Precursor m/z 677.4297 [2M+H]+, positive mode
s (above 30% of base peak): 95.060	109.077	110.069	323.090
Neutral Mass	338.2107
Formula	C20H26N4O
Fragments	95.060 C5H7N2+
Groups	amide; benzene ring; indole; pyrazole
Smiles	Cn1cc(C(NC(=O)CCc2c[nH]c3ccccc23)C(C)(C)C)cn1
Name	N-[2,2-dimethyl-1-(1-methyl-1H-pyrazol-4-yl)propyl]-3-(1H-indol-3-yl)propanamide
Instrument	Bruker timsTOF Pro 2
Collision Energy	60 eV
Ccs	248.0
